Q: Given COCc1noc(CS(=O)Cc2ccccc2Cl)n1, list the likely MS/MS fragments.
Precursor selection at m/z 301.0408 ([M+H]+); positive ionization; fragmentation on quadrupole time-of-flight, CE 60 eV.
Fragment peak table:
89.0392: 33 | 99.0001: 20 | 125.0156: 100
CCS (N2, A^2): 155.5
